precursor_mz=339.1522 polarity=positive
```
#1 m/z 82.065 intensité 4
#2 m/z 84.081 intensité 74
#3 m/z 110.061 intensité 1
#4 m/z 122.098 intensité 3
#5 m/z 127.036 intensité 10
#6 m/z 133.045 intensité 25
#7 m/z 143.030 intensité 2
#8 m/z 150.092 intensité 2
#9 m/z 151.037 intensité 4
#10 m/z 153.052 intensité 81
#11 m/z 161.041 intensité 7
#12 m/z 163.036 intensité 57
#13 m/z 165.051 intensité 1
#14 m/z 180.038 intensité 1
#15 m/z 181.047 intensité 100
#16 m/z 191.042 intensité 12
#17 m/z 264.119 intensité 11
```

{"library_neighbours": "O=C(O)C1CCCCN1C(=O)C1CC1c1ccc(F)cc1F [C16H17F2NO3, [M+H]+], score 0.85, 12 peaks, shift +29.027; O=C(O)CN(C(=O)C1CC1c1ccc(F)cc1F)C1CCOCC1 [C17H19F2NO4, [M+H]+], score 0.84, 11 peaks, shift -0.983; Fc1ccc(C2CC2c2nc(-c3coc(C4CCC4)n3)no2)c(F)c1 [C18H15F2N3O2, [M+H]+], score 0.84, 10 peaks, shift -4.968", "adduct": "[M+H]+", "neutral_mass": "338.1442", "candidate_formulas": "C20H22N2OS (-1.1 ppm), C8H22F3N6O3P (+1.8 ppm), C17H20F2N2O3 (+2.1 ppm); 52 CHNOPSFCl formulas within 10 ppm", "formula": "C17H20F2N2O3", "fragments": "181.047 C10H7F2O+; 153.052 C9H7F2+; 84.081 C5H10N+", "rdbe": "8", "groups": "carboxylic acid; amide; secondary amine; benzene ring; pyrrolidine; aryl fluoride", "name": "2-({1-[2-(2,4-difluorophenyl)cyclopropanecarbonyl]-3-methylpyrrolidin-3-yl}amino)acetic acid", "smiles": "CC1(NCC(=O)O)CCN(C(=O)C2CC2c2ccc(F)cc2F)C1", "instrument": "Bruker timsTOF Pro 2", "collision_energy": "40 eV", "ccs": "177.1"}
